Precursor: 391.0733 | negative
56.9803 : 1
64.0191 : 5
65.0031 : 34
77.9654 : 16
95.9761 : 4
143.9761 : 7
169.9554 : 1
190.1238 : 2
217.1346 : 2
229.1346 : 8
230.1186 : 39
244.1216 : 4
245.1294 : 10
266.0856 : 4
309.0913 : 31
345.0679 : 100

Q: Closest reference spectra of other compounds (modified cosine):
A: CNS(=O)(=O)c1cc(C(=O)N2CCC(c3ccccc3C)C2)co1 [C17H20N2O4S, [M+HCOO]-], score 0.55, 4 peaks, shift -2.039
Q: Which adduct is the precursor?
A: [M+HCOO]-
Q: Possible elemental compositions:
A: C18H13F3N2S (-0.2 ppm), C14H19ClN2O4S (-0.9 ppm), C14H16ClF5O2 (-2.3 ppm), C17H12F2N2O4 (-4.1 ppm); 59 CHNOPSFCl formulas within 5 ppm
Q: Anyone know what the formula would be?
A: C14H19ClN2O4S
Q: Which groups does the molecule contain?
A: amide; sulfonamide; furan; aryl chloride
Q: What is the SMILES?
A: CC(NC(=O)c1cc(S(N)(=O)=O)c(Cl)o1)C1CC2CCC1C2
Q: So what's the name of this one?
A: N-(1-{bicyclo[2.2.1]heptan-2-yl}ethyl)-5-chloro-4-sulfamoylfuran-2-carboxamide
Q: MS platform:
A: Orbitrap ID-X, MSn scans merged into one pseudo-MS2
Q: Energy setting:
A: stepped or merged NCE 15/20/40/60
